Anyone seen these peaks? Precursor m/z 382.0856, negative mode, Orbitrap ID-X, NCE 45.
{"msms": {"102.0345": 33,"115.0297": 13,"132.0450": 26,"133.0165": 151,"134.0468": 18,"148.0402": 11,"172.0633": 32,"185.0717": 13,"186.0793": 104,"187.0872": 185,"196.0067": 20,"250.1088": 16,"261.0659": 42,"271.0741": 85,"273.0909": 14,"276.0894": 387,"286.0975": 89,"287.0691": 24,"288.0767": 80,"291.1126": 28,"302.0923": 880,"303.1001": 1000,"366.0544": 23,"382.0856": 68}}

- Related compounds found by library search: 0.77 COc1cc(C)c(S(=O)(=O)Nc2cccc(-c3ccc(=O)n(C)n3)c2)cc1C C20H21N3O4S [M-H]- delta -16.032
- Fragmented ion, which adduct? [M-H]-
- Provide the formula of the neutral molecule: C19H17N3O4S
- Compound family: Quinolones and derivatives
- Inferred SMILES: COc1cc(C#N)ccc1S(=O)(=O)Nc1ccc2c(c1)cc(C)c(=O)n2C
- Which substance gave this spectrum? NI-57
